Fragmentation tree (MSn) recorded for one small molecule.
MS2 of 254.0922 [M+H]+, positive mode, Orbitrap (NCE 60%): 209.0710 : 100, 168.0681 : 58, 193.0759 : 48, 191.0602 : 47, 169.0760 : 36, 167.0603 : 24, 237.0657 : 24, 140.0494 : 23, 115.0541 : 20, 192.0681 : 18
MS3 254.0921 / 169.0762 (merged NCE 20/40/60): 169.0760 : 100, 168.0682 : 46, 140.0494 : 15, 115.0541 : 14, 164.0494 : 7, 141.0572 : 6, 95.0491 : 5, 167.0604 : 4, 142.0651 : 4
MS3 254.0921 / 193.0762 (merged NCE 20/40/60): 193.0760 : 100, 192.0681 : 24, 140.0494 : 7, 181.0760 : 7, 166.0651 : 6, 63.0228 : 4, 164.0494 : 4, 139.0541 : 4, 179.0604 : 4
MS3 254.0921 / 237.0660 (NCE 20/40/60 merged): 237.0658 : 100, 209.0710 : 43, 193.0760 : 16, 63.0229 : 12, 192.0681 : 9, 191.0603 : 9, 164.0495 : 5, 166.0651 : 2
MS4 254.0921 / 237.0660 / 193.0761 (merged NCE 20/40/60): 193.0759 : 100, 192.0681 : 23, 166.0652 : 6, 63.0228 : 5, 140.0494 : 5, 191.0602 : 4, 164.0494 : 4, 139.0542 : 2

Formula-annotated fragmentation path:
C14H12N3O2+, minus CH3NO2 gives C13H9N2+
C14H12N3O2+, minus H3N gives C14H9N2O2+, minus CO2 gives C13H9N2+
1. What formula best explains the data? C14H11N3O2
2. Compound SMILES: c1ccccc1-n1nc(C)c2cc(C(=O)O)cnc21
